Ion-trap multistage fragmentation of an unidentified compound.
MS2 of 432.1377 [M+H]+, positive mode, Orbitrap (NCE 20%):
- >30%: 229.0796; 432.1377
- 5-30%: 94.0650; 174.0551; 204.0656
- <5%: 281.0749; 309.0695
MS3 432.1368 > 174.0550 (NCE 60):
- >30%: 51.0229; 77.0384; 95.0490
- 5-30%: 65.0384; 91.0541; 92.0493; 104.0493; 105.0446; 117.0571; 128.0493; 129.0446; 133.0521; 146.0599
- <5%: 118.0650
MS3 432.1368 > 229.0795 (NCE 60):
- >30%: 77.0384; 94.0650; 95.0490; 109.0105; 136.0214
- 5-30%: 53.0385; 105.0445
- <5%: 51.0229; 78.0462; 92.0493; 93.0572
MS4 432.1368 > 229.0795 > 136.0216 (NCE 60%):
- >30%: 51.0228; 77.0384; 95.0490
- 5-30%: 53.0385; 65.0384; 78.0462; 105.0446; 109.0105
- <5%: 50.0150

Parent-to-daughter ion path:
C24H22N3O3S+ -(C14H14N2OS)-> C10H8NO2+
C24H22N3O3S+ -(C11H9NO3)-> C13H13N2S+ -(C6H7N)-> C7H6NS+
Which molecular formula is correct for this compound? C24H21N3O3S. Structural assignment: COc1ccccc1NC(=O)CC1SC(=Nc2ccccc2)N(c2ccccc2)C1=O.
